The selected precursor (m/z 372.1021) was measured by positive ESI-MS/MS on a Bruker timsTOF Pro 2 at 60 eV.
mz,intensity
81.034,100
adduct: [M+H]+
fragments: 81.034 C5H5O+
formula: C18H17N3O4S
rdbe: 12
smiles: c1ccc(OC)cc1-c1nnc(SC2CCOC2=O)n1Cc1ccco1
